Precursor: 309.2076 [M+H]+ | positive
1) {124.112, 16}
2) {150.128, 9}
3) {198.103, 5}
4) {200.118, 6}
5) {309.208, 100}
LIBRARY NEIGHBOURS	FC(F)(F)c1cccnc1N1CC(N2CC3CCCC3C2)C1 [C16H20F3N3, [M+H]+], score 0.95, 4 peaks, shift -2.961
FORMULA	C19H24N4
SMILES	N#Cc1cc2c(nc1N1CC(N3CC4CCCC4C3)C1)CCC2
INSTRUMENT	Orbitrap ID-X
COLLISION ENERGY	NCE 20%
